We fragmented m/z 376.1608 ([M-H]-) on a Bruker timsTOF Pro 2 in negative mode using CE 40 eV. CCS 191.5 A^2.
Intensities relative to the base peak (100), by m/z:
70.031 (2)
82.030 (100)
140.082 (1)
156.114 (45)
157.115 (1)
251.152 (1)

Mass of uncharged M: 377.1675. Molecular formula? C15H22F3N5O3. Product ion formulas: 156.114 C7H14N3O-; 82.030 C4H4NO-. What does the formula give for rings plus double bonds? 6. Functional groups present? amide, imide, tertiary amine, urea, piperazine, trifluoromethyl. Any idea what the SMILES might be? Cc1cc(CN2CCN(C(C)C(=O)NC(=O)NCC(F)(F)F)CC2)no1. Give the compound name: 1-(2-{4-[(5-methyl-1,2-oxazol-3-yl)methyl]piperazin-1-yl}propanoyl)-3-(2,2,2-trifluoroethyl)urea.
